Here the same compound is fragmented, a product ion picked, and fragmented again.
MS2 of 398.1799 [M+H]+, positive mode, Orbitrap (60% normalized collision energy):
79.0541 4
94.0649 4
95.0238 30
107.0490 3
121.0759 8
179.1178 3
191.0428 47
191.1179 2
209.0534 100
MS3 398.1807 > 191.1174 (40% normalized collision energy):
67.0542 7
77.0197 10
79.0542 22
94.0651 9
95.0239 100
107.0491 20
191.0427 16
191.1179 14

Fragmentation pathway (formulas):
C18H23F3N5O2+ -(C7H8F3N3O)-> C11H15N2O+
Formula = C18H22F3N5O2
Smiles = C1CN(C(=O)c2ccn(CCC(F)(F)F)n2)C2(c3nnc(C(C)C)o3)CCC12
